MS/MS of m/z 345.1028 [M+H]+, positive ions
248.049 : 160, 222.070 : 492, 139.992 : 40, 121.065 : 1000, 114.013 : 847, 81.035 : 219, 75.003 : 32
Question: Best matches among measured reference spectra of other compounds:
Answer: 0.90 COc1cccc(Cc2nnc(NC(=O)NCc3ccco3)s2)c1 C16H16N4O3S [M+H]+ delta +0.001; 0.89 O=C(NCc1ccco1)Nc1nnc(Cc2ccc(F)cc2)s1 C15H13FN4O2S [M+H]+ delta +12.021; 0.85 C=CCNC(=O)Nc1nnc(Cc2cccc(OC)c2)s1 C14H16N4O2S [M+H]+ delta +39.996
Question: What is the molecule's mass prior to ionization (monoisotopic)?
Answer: 344.0943
Question: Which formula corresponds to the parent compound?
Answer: C16H16N4O3S
Question: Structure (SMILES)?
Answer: COc1ccc(Cc2nnc(NC(=O)NCc3ccco3)s2)cc1
Question: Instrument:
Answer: Bruker timsTOF Pro 2
Question: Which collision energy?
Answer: 40 eV
Question: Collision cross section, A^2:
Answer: 184.8
